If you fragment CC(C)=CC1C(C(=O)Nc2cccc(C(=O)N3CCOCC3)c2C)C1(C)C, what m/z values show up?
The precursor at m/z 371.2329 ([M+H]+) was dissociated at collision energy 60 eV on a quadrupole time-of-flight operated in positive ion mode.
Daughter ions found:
104.050:100[C7H6N+] 160.040:48[C9H6NO2+] 132.045:44[C8H6NO+] 106.066:42[C7H8N+] 81.070:42[C6H9+] 134.060:30[C8H8NO+] 79.055:29[C6H7+] 77.039:26[C6H5+] 91.055:23[C7H7+] 162.055:19[C9H8NO2+] 158.061:15[C10H8NO+] 123.117:13[C9H15+] 130.065:13[C9H8N+] 157.088:10 69.070:10[C5H9+] 70.029:9[C3H4NO+] 107.049:9[C7H7O+] 95.086:9[C7H11+] 203.082:9[C11H11N2O2+] 131.073:8[C9H9N+]
